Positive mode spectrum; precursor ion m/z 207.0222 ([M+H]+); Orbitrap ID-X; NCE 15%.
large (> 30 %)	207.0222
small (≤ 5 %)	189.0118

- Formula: C9H6N2O2S
- What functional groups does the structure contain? carboxylic acid; pyridine; thiazole
- SMILES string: O=C(O)c1csc(-c2ccccn2)n1
